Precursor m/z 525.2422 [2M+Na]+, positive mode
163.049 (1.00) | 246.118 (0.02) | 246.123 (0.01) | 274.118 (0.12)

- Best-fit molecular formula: C12H17N3O3
- Molecular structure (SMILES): Cc1ccnn1CC(=O)N1CCCC1(C)C(=O)O
- Record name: 2-methyl-1-[2-(5-methyl-1H-pyrazol-1-yl)acetyl]pyrrolidine-2-carboxylic acid
- MS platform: Bruker timsTOF Pro 2
- Which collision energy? 60 eV
- CCS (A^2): 214.4
